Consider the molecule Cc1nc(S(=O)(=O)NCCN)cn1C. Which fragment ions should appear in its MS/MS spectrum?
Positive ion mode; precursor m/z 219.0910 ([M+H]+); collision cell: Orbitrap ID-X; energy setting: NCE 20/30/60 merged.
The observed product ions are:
97.0761 100 C5H9N2+
219.0915 65 C7H15N4O2S+
202.0651 61 C7H12N3O2S+
42.0337 47 C2H4N+
176.0495 33 C5H10N3O2S+
54.0336 22
95.0602 16 C5H7N2+
44.0495 16 C2H6N+
159.0071 6
143.0279 5 C5H7N2OS+
56.0492 5
74.0057 4
123.0226 2 C2H7N2O2S+
101.0168 2 C3H5N2S+
201.0810 2 C7H13N4OS+
